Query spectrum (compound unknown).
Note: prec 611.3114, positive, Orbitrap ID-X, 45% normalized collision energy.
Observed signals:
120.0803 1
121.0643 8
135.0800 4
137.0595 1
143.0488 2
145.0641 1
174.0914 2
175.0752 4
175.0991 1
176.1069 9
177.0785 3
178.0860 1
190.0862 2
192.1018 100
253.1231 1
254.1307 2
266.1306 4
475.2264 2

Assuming [M+H]+, what neutral mass results? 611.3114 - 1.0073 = 610.3041 Da.
Within 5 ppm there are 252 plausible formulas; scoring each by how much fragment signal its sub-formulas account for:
C29H43F5N2O6 0.0 ppm, 100%
C37H42N2O6 -0.3 ppm, 100%
C27H40F2N8O6 +0.4 ppm, 100%
Equal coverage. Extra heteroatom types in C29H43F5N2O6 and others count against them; C37H42N2O6 stands (-0.3 ppm, RDBE 18).
The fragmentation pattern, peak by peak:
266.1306 C18H18O2+, loss of C19H25N2O4
192.1018 C11H14NO2+, loss of C26H29NO4
177.0785 C10H11NO2+, loss of C27H32NO4
176.1069 C11H14NO+, loss of C26H29NO5
175.0752 C11H11O2+, loss of C26H32N2O4
135.0800 C9H11O+, loss of C28H32N2O5
121.0643 C8H9O+, loss of C29H34N2O5; methoxybenzyl
Portions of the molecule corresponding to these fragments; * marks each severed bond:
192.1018 *C1c2cc(O)c(OC)cc2CCN1C
135.0800 *C(*)Cc1ccc(OC)cc1
121.0643 *Cc1ccc(OC)cc1
This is Isoliensinine (C37H42N2O6): c1(OC)ccc(CC2c3cc(Oc4cc(CC5c6cc(O)c(OC)cc6CCN5C)ccc4O)c(OC)cc3CCN2C)cc1
